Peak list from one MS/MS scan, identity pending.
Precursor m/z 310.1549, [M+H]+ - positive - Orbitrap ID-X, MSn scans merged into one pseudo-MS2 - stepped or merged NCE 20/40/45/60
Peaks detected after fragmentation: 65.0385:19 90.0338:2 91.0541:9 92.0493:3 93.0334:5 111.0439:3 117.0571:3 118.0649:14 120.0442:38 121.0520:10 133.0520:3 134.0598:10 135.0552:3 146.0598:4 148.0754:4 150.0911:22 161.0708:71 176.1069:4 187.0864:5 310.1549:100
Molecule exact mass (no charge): 309.1477
Which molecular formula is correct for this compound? C18H19N3O2
Unsaturation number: 11
Structure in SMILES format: COc1ccccc1N1CCN(c2nc3ccccc3o2)CC1
